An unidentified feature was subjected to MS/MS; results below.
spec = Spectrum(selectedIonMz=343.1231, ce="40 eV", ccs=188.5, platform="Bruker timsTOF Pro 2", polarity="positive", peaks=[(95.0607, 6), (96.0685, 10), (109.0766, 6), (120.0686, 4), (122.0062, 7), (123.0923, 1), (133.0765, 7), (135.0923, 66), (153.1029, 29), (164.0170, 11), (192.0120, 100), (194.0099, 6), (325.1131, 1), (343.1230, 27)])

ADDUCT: [M+H]+
NEUTRAL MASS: 342.1150
PRECURSOR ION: C17H19N4O2S+
FRAGMENTS: 192.0120 C9H6NO2S+, 164.0170 C8H6NOS+, 135.0923 C8H11N2+, 122.0062 C6H4NS+, 96.0685 C5H8N2+
FORMULA: C17H18N4O2S
RDBE: 11
GROUPS: amide; lactam; thioether; benzene ring; imidazole
SMILES: Cc1cn2c(n1)CCC(NC(=O)c1ccc3c(c1)NC(=O)CS3)C2
